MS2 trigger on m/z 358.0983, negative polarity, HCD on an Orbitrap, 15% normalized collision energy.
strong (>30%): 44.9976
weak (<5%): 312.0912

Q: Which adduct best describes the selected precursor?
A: [M+HCOO]-
Q: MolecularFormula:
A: C16H21Cl2NO
Q: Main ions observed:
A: 312.0912 C16H20Cl2NO-
Q: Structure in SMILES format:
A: O=C(CCC1CCCCC1)NCc1ccc(Cl)c(Cl)c1
